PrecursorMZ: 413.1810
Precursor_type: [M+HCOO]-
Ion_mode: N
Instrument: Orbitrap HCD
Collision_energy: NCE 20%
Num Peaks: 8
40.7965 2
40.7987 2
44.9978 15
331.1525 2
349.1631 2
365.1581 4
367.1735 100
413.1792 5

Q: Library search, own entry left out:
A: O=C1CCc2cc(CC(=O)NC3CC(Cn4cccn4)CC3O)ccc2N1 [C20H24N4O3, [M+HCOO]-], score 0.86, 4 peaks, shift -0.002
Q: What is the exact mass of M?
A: 368.1835
Q: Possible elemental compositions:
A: C18H23F3N4O (+1.1 ppm), C19H28O7 (-1.9 ppm), C10H22F2N10O3 (-4.5 ppm), C17H27F3O5 (+4.7 ppm); 32 CHNOPSFCl formulas within 5 ppm
Q: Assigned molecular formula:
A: C19H28O7
Q: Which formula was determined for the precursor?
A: C20H29O9-
Q: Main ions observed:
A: 367.1735 C19H27O7-, 44.9978 CHO2-
Q: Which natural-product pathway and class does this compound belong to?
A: Terpenoids; Triterpenoids; Quassinoids
Q: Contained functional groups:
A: lactone, alcohol
Q: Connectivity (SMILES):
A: C=C1CC(O)C(O)C2(C)C1C(O)C1OC(=O)C3C(C)C(O)C(O)C2C13C
Q: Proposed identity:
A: Longilactone, delta-4(18)-Isomer, 2alpha-alcoho
Q: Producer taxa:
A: Eurycoma longifolia
